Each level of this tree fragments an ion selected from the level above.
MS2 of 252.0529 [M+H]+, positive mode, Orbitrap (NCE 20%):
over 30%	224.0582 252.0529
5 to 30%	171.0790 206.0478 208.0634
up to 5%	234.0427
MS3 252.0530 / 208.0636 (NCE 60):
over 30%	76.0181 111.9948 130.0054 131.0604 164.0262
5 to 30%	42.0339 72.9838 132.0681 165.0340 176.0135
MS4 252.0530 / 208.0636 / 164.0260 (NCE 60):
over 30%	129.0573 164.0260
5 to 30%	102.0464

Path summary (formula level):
C11H11ClN3O2+, minus CO2 gives C10H11ClN3+, minus CH4N2 gives C9H7ClN+
- Formula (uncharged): C11H10ClN3O2
- Proposed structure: Cc1cc(C)n(-c2ccc(Cl)c(C(=O)O)n2)n1
